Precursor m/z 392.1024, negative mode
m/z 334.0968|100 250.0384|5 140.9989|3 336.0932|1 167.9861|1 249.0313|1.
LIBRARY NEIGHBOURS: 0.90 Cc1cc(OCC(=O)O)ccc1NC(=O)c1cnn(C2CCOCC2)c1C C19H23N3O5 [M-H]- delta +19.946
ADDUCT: [M-H]-
CANDIDATE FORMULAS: C18H20ClN3O5 (+1.3 ppm), C14H27ClF2NO3PS (-2.3 ppm), C17H25Cl2NO5 (-3.3 ppm), C11H23Cl2F2N7S (+4.1 ppm); 148 CHNOPSFCl formulas within 10 ppm
FORMULA: C18H20ClN3O5
FRAGMENTS: 334.0968 C16H17ClN3O3-, 250.0384 C11H9ClN3O2-
SMILES: Cc1c(C(=O)Nc2ccc(OCC(=O)O)c(Cl)c2)cnn1C1CCOCC1
INSTRUMENT: Bruker timsTOF Pro 2
COLLISION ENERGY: 40 eV
CCS: 182.1
